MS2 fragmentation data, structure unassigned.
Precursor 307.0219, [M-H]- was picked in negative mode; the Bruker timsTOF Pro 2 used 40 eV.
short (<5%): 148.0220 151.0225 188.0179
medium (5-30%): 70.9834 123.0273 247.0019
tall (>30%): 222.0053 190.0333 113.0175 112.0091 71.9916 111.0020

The [M-H]- assignment implies a neutral mass of 307.0219 + 1.0073 = 308.0292 Da.
10 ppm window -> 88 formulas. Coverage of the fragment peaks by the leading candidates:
C7H11F3N2O6S +0.6 ppm, 100%
C13H12N2O3S2 +0.8 ppm, 100%
C8H13ClN6OS2 +3.6 ppm, 100%
Equal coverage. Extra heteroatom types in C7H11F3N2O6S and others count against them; C13H12N2O3S2 stands (+0.8 ppm, RDBE 9).
Fragment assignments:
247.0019 C11H7N2OS2-, loss of C2H4O2
151.0225 C8H7OS-, loss of C5H4N2O2S
148.0220 C8H6NS-, loss of C5H5NO3S
123.0273 C7H7S-, loss of C6H4N2O3S
113.0175 C4H5N2S-, loss of C9H6O3S
111.0020 C4H3N2S-, loss of C9H8O3S
The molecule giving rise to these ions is O=C(O)c1csc(CNC(=O)c2sccc2C2CC2)n1 (C13H12N2O3S2).
